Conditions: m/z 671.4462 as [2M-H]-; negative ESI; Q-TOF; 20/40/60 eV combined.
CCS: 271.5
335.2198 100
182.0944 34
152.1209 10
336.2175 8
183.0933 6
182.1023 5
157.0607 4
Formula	C16H28N6O2
Precursor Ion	C32H55N12O4-
Fragments	335.2198 C16H27N6O2-, 182.0944 C8H12N3O2-, 152.1209 C8H14N3-
Rdbe	6
Smiles	Cn1nc(C(C)(C)C)cc1NC(=O)NC1CCN(CC(N)=O)CC1
